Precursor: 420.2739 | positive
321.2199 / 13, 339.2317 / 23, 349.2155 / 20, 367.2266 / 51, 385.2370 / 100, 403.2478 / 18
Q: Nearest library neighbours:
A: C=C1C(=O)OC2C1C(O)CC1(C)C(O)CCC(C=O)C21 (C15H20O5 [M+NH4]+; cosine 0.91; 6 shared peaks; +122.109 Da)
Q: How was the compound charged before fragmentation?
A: [M+NH4]+
Q: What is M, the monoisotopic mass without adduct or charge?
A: 402.2406
Q: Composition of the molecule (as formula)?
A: C24H34O5
Q: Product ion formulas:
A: 403.2478 C24H35O5+; 385.2370 C24H33O4+; 367.2266 C24H31O3+; 339.2317 C23H31O2+
Q: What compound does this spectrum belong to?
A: dehydrocholic acid
Q: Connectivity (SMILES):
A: CC(CCC(=O)O)C1CCC2C3C(=O)CC4CC(=O)CCC4(C)C3CC(=O)C12C
Q: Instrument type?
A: Orbitrap ID-X
Q: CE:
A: NCE 20
